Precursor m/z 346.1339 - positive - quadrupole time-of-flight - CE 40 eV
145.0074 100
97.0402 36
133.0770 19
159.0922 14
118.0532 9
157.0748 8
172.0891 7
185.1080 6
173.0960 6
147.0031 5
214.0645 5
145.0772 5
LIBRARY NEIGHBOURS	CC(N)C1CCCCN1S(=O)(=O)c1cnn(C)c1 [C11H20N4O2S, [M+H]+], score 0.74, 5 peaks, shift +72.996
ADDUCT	[M+H]+
CANDIDATE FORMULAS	C10H18F3N5O5 (+1.8 ppm), C16H19N5O2S (+2.0 ppm), C10H21F2N5O4S (-4.7 ppm), C17H20N3O3P (+6.9 ppm); 67 CHNOPSFCl formulas within 10 ppm
FORMULA	C16H19N5O2S
GROUPS	aniline nitrogen, nitrile, sulfonamide, benzene ring, pyrrolidine, pyrazole
SMILES	CN(c1cccc(C#N)c1)C1CCN(S(=O)(=O)c2ccnn2C)C1
